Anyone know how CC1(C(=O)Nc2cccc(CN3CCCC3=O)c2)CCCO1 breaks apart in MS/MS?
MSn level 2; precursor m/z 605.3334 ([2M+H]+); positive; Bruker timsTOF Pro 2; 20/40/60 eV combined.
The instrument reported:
Strong: 303.1711 [C17H23N2O3+]. Medium: 85.0650 [C5H9O+],191.1192 [C11H15N2O+],218.1186 [C13H16NO2+]. Weak: 108.0812 [C7H10N+],190.1225 [C12H16NO+].
CCS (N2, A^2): 235.1
